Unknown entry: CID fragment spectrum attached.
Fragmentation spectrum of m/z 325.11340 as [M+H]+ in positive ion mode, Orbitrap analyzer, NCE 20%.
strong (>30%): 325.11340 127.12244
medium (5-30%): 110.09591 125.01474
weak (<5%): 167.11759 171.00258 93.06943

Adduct [M+H]+ -> M = 325.11340 - 1.0073 = 324.1061 Da
28 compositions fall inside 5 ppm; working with C16H21ClN2OS (-0.6 ppm; RDBE 7).
Assigned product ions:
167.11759 C9H15N2O+, loss of C7H7ClS
127.12244 C7H15N2+, loss of C9H7ClOS
125.01474 C7H6Cl+, loss of C9H16N2OS; chlorobenzyl
110.09591 C7H12N+, loss of C9H10ClNOS
Structure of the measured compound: (2-Chloro-benzylsulfanyl)-acetic acid cycloheptylidene-hydrazide, C16H21ClN2OS, N(NC(=O)CSCc1ccccc1Cl)=C1CCCCCC1.
